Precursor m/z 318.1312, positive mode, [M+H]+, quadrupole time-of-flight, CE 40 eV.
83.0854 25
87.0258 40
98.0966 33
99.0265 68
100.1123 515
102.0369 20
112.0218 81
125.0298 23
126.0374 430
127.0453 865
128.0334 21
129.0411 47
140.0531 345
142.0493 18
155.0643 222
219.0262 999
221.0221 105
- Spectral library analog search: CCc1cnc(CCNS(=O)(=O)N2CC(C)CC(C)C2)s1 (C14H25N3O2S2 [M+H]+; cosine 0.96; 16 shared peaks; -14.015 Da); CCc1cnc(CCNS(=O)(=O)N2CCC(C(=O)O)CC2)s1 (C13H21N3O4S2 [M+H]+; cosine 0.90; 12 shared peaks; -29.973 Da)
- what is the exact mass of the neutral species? 317.1232
- Write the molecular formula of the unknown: C13H23N3O2S2
- What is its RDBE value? 4
- Which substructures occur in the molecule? sulfonamide; piperidine; thiazole
- Compound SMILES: CCc1cnc(CCNS(=O)(=O)N2CCCC(C)C2)s1
